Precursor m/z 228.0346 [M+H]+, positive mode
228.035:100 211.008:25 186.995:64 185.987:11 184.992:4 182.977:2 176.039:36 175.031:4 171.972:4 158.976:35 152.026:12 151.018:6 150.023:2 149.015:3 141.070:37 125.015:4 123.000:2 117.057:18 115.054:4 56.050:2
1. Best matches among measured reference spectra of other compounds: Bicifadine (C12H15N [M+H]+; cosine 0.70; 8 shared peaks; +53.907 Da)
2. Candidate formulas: C11H11Cl2N (+2.1 ppm), C7H12ClFNO2P (-2.2 ppm), C10H5N5S (+3.3 ppm); 9 CHNOPSFCl formulas within 5 ppm
3. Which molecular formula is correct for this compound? C11H11Cl2N
4. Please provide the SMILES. Clc1ccc(C23CNCC2C3)cc1Cl
5. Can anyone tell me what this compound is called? Amitifadine
6. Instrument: Orbitrap ID-X
7. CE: stepped or merged NCE 20/30/60
